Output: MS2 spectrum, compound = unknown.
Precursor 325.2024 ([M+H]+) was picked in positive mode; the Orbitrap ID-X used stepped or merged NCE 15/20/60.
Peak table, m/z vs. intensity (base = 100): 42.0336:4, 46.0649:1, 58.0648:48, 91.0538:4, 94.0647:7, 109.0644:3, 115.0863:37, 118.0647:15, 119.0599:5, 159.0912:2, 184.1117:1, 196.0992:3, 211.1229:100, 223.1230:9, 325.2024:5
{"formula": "C19H24N4O", "smiles": "CCNC(=O)CN1CC=C(c2cnn(-c3ccc(C)cc3)c2)CC1"}
